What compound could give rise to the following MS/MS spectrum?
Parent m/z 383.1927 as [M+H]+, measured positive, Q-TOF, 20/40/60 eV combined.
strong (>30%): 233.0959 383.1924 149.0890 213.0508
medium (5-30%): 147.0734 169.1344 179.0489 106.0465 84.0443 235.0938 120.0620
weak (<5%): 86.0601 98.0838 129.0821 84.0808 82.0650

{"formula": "C15H28F2N4O3S", "groups": "tertiary amine; sulfonamide; piperidine; piperazine; morpholine", "smiles": "O=S(=O)(N1CCC(N2CCOCC2)CC1)N1CCN(CC(F)F)CC1"}
